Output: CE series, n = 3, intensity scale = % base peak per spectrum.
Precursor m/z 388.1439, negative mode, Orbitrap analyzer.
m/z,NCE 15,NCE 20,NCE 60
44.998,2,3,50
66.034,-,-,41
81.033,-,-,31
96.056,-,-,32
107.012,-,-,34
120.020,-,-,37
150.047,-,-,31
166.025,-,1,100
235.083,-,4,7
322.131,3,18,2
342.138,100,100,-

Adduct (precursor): [M+HCOO]-. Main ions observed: 342.138 C14H18F2N5O3-, 322.131 C14H17FN5O3-, 120.020 C5H2N3O-, 107.012 C4HN3O-, 96.056 C4H6N3-, 81.033 C3H3N3-, 66.034 C4H4N-. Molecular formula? C14H19F2N5O3. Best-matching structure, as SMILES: O1CCN(C(=O)Cn2cc(NC(=O)N3CCC(F)(F)C3)cn2)CC1.
